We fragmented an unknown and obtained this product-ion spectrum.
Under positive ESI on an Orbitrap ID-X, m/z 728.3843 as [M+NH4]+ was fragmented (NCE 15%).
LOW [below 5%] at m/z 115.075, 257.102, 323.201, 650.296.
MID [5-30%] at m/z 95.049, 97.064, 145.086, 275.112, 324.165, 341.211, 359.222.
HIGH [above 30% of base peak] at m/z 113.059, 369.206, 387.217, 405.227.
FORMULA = C36H54O14
SMILES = COC1CC(OC2CCC3(C=O)C4CCC5(C)C(C6=CC(=O)OC6)CCC5(O)C4CCC3(O)C2)OC(C)C1OC1OC(CO)C(O)C(O)C1O
NAME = Strophanthin K
